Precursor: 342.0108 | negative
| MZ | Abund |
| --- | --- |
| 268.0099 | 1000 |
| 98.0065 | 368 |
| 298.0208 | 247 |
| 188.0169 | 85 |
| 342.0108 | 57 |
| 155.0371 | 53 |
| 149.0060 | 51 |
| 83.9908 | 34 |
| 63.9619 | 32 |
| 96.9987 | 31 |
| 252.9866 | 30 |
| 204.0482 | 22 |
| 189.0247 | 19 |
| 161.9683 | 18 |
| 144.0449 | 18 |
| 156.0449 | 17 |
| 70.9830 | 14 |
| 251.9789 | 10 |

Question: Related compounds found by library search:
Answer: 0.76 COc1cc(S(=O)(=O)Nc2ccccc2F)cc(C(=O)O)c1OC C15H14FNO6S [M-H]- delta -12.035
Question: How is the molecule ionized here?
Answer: [M-H]-
Question: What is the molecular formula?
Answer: C13H13NO6S2
Question: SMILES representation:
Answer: COc1cc(S(=O)(=O)Nc2ccsc2)cc(C(=O)O)c1OC
Question: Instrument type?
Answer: Orbitrap ID-X
Question: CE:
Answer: stepped or merged NCE 15/20/60
